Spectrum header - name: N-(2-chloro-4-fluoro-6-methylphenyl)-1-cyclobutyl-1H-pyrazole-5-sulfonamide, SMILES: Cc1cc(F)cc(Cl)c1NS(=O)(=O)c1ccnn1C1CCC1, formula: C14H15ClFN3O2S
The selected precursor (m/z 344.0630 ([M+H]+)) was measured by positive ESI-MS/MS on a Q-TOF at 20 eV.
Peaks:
peak 344.064 / 41 | peak 302.016 / 3 | peak 290.016 / 12 | peak 266.039 / 3 | peak 213.072 / 6 | peak 187.054 / 10 | peak 172.033 / 3 | peak 159.025 / 100 | peak 158.017 / 3 | peak 122.084 / 12
CCS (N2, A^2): 168.4
